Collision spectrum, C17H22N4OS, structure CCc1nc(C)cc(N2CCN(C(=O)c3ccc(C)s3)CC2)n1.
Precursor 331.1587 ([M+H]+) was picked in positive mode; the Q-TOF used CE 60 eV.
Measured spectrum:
**TALL [>30%]** 125.006 [C6H5OS+]
**MEDIUM [5-30%]** 97.011 [C5H5S+]; 194.063 [C10H12NOS+]
**SHORT [<5%]** 121.076 [C7H9N2+]; 122.084 [C7H10N2+]; 150.103 [C8H12N3+]; 164.119 [C9H14N3+]
